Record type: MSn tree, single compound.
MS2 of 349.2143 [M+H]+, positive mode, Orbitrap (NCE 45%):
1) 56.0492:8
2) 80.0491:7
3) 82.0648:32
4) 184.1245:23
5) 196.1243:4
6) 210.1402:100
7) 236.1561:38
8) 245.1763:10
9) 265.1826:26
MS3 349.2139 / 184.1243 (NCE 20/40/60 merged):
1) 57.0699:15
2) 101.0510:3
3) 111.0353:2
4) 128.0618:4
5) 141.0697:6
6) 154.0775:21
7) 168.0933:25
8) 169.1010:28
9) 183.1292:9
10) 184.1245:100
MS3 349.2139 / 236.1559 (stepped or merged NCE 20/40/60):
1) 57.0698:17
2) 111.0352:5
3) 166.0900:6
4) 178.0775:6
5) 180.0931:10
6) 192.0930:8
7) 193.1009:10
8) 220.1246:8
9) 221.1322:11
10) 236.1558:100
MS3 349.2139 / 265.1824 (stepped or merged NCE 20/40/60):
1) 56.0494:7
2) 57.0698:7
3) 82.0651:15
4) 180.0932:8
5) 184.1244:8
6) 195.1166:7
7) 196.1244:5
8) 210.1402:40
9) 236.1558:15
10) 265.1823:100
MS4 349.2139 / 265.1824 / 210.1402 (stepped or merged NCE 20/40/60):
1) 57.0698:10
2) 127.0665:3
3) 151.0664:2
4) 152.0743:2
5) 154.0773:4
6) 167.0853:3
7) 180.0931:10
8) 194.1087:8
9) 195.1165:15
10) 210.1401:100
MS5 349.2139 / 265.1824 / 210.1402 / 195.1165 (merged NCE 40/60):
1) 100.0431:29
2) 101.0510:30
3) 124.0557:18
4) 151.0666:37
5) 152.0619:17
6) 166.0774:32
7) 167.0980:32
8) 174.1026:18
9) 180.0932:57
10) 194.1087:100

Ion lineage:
C17H26FN6O+, minus C8H11N3O gives C9H15FN3+
C17H26FN6O+, minus C4H7N3O gives C13H19FN3+
C17H26FN6O+, minus C3H4N2O gives C14H22FN4+, minus C3H5N gives C11H17FN3+, minus CH3 gives C10H14FN3+
Q: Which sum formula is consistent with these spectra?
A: C17H25FN6O
Q: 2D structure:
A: Cc1nc(CN2CCN(c3nc(C(C)(C)C)nc(C)c3F)CC2)no1
